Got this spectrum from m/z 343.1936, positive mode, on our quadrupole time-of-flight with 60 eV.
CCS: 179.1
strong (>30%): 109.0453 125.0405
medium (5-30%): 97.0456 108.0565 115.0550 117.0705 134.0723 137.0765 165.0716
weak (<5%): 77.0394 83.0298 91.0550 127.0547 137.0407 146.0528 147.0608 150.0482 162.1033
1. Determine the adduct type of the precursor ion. [M+H]+
2. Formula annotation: C19H23FN4O
3. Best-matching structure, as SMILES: C1CCOc2ccc(F)cc2C1NC1CCN(c2ncccn2)CC1
